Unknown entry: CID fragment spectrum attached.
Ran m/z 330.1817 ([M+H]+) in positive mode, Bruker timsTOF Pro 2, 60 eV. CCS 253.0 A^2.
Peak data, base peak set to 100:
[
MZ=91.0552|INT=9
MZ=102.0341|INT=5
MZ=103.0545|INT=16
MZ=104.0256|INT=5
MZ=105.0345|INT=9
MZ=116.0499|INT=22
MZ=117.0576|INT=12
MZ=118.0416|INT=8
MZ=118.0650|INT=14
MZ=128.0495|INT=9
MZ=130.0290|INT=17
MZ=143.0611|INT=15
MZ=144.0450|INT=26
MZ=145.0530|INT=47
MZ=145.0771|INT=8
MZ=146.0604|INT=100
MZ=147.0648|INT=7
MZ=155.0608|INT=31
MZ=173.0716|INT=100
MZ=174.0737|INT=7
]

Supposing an [M+H]+ ion, M works out to 330.1817 - 1.0073 = 329.1744 Da.
Taking C18H23N3O3 from the 35 candidates at 10 ppm (+1.5 ppm error, RDBE 9).
Main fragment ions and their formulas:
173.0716 C10H9N2O+, loss of C8H15NO2
155.0608 C10H7N2+, loss of C8H17NO3
144.0450 C9H6NO+, loss of C9H18N2O2
130.0290 C8H4NO+, loss of C10H20N2O2
116.0499 C8H6N+, loss of C10H18N2O3
The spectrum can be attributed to N-ethyl-2-(4-methyl-1-oxo-1,2-dihydrophthalazin-2-yl)-N-[(oxolan-3-yl)methyl]acetamide, C18H23N3O3, CCN(CC1CCOC1)C(=O)Cn1nc(C)c2ccccc2c1=O.
